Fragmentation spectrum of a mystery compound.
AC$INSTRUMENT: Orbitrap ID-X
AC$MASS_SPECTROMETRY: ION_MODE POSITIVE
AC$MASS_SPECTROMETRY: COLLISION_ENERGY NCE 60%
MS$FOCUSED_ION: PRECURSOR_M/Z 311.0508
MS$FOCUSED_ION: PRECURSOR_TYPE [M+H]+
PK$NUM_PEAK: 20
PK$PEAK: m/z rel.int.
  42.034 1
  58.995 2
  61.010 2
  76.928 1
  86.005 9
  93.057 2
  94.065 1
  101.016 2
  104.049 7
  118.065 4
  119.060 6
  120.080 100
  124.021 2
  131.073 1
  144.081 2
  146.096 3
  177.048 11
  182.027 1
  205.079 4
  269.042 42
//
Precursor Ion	C13H15N2O3S2+
Fragments	269.042 C11H13N2O2S2+, 177.048 C9H9N2S+, 120.080 C8H10N+, 104.049 C7H6N+, 86.005 C3H4NS+
Formula	C13H14N2O3S2
Smiles	CC(=O)N=C1SC2CS(=O)(=O)CC2N1c1ccccc1
